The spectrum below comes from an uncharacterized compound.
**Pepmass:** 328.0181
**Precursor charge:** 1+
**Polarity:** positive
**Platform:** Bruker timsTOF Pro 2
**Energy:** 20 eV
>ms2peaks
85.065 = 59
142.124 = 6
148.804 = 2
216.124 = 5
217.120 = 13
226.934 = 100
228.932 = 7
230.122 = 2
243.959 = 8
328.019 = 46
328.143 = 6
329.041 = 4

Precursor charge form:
[M+H]+
Predicted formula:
C13H14BrNO4
Predicted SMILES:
COC1CC(NC(=O)c2cc(Br)cc(C(=O)O)c2)C1
